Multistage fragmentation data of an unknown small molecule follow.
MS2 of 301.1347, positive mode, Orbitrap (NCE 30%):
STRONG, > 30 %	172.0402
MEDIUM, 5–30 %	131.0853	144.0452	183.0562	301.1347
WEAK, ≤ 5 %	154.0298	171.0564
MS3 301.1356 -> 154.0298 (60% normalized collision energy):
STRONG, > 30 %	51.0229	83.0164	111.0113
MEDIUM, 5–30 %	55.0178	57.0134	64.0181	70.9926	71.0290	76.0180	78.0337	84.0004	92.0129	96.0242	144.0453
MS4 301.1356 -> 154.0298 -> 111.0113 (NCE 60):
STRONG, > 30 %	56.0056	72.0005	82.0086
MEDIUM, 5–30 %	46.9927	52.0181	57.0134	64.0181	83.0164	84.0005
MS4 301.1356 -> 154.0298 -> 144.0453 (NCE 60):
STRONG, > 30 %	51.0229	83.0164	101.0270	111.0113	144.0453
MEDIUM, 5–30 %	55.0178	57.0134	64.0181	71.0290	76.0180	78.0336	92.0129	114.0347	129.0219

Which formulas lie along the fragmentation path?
C17H18FN2O2+ -(C10H13N)-> C7H5FNO2+ -(C2H3O)-> C5H2FNO+
Q: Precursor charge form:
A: [M+H]+
Q: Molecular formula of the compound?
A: C17H17FN2O2
Q: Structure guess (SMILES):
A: COc1cnc(C(=O)N2CCC(c3ccccc3)C2)c(F)c1
